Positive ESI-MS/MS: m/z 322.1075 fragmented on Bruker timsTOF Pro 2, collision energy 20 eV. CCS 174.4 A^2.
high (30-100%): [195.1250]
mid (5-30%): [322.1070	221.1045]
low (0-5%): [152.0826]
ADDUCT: [M+H]+
NEUTRAL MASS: 321.0993
CANDIDATE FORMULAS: C14H16ClN5O2 (+3.0 ppm), C12H20FN3O2S2 (+6.6 ppm), C15H11N7O2 (+8.7 ppm), C11H17ClF5N3 (-9.0 ppm); 61 CHNOPSFCl formulas within 10 ppm
FORMULA: C14H16ClN5O2
SMILES: COc1ccnc(N2CCN(C(=O)c3cc(Cl)c[nH]3)CC2)n1
